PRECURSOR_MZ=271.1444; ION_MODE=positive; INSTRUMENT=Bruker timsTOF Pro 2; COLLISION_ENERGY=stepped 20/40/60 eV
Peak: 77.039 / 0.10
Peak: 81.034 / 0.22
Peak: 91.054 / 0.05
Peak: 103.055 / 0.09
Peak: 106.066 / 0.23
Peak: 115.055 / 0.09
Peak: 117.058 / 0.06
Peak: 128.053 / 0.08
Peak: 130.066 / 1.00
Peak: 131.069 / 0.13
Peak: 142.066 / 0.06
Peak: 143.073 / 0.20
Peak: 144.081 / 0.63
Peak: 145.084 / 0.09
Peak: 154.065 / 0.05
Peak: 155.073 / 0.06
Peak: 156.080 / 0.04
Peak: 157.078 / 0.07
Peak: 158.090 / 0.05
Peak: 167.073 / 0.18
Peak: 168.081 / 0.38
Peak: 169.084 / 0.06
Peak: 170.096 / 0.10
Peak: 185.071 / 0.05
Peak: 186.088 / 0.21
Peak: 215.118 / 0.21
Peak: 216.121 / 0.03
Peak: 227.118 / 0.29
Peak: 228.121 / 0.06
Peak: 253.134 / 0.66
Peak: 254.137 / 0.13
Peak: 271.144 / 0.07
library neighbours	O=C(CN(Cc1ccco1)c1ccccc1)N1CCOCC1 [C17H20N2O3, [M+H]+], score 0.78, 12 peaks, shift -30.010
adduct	[M+H]+
neutral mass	270.1368
candidate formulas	C16H18N2O2 (+1.1 ppm), C10H24Cl2N4 (-2.5 ppm), C15H23ClO2 (-5.7 ppm); 21 CHNOPSFCl formulas within 10 ppm
formula	C16H18N2O2
precursor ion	C16H19N2O2+
diagnostic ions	77.039 = phenyl
smiles	C=CCNC(=O)CN(Cc1ccco1)c1ccccc1
